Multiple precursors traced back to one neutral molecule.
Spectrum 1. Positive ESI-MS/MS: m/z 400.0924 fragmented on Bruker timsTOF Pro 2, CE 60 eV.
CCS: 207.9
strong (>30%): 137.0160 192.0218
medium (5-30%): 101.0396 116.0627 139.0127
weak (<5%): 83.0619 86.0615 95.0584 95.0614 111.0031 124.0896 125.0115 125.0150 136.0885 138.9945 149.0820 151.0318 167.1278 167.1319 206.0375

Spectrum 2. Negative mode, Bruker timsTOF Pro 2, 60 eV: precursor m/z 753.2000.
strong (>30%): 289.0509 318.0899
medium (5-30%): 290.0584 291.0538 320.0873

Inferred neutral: 377.1032 from 400.0924 as [M+Na]+, 377.1036 from 753.2000 as [2M-H]-
1. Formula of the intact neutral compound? C19H20ClNO5
2. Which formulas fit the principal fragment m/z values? from the [M+Na]+ precursor, 137.0160 C8H6Cl+, 101.0396 C8H5+
3. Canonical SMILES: CCOc1cc(C(=O)NC(C)c2cccc(Cl)c2)ccc1OCC(=O)O
